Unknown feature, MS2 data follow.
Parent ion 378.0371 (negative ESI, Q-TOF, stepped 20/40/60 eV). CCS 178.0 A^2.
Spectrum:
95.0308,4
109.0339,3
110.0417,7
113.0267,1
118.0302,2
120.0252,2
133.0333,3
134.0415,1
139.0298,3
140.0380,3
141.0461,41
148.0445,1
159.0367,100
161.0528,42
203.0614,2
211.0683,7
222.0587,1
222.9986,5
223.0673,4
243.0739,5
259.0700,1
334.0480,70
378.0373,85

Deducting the [M-H]- adduct from the precursor gives 378.0371 + 1.0073 = 379.0444 Da.
165 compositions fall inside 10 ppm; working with C16H11F2N3O4S (+1.4 ppm; RDBE 12).
Peak-by-peak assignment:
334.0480 C15H10F2N3O2S-, loss of carbon dioxide (CO2)
222.9986 C9H4FN2O2S-, loss of C7H6FNO2
159.0367 C9H4FN2-, loss of C7H6FNO4S
141.0461 C9H5N2-, loss of C7H5F2NO4S
139.0298 C9H3N2-, loss of C7H7F2NO4S
110.0417 C6H5FN-, loss of C10H5FN2O4S
95.0308 C6H4F-, loss of C10H6FN3O4S
It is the C16H11F2N3O4S compound drawn as O=C(O)c1cc(F)ccc1NS(=O)(=O)c1cnn(-c2ccccc2F)c1.
